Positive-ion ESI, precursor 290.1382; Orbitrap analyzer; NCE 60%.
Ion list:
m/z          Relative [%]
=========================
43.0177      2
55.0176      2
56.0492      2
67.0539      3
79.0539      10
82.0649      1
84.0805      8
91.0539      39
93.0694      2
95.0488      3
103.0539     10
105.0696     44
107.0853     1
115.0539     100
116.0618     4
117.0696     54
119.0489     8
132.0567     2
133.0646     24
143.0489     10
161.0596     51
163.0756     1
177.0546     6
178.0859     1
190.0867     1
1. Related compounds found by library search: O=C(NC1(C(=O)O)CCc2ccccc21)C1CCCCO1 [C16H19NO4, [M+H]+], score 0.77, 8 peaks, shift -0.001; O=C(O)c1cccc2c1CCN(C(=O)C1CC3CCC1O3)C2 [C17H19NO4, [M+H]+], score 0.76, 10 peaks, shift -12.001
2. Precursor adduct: [M+H]+
3. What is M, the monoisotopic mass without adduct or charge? 289.1314
4. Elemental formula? C16H19NO4
5. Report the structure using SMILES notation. O=C(O)C1CCCCN1C(=O)c1cccc2c1COCC2
